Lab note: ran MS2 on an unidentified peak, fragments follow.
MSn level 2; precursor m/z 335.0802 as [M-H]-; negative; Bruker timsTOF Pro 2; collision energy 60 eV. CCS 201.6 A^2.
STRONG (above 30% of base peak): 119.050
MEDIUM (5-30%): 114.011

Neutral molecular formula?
C16H17ClN2O4
Structure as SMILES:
c1(Cl)cc(C(=O)NC(C)c2ccc(OCC(=O)O)cc2)n(C)c1
